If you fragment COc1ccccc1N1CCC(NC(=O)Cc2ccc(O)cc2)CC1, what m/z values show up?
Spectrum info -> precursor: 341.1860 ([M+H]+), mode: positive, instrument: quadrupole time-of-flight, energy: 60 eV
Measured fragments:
Tall [over 30%] | 107.0497 [C7H7O+]	120.0449 [C7H6NO+]	121.0529 [C7H7NO+]	136.0762 [C8H10NO+]	174.0921 [C11H12NO+]	134.0605 [C8H8NO+]
Medium [5 to 30%] | 77.0389 [C6H5+]	162.0920 [C10H12NO+]	133.0525 [C8H7NO+]	147.0685 [C9H9NO+]	130.0659 [C9H8N+]	146.0604 [C9H8NO+]
CCS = 185.8
